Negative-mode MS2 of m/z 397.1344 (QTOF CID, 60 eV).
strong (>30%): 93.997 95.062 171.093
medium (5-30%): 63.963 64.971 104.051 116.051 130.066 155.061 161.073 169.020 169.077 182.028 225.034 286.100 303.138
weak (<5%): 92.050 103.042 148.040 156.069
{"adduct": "[M-H]-", "formula": "C20H22N4O3S", "smiles": "CNS(=O)(=O)c1cc(NC(=O)c2c(C)nn(-c3ccccc3)c2C)ccc1C", "name": "3,5-dimethyl-N-[4-methyl-3-(methylsulfamoyl)phenyl]-1-phenyl-1H-pyrazole-4-carboxamide"}
